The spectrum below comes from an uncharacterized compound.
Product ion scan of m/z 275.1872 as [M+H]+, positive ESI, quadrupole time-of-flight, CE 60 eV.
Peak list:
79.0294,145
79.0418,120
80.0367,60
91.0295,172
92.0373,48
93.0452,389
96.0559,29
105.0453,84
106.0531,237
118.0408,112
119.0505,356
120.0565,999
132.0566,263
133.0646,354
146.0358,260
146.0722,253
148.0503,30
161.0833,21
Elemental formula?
C15H22N4O
SMILES:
CCCCN(CCCC)C(=O)c1cnc2cccnn12
